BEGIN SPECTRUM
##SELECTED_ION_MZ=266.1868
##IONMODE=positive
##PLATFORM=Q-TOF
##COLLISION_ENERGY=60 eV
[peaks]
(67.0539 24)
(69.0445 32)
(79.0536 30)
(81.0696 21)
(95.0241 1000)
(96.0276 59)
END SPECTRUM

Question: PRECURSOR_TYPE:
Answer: [M+H]+
Question: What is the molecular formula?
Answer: C14H23N3O2
Question: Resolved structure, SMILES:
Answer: CCn1nccc1C(=O)NCC1CCOC1C(C)C
